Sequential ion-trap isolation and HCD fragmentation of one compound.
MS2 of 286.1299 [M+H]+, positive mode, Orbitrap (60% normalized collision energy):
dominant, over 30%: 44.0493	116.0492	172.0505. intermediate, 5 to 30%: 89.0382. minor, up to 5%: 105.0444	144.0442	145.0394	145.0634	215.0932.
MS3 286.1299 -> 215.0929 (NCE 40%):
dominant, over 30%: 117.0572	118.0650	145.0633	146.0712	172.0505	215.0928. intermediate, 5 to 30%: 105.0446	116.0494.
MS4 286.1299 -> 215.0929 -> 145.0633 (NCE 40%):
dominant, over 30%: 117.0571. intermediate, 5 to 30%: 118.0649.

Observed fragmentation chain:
C14H16N5O2+ -(C3H5NO)-> C11H11N4O+ -(C3H4NO)-> C8H7N3+
What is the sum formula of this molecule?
C14H15N5O2
Proposed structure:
O=C1CN(C(=O)c2cn[nH]c2-c2ccncc2)CCCN1
What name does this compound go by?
4-[3-(pyridin-4-yl)-1H-pyrazole-4-carbonyl]-1,4-diazepan-2-one
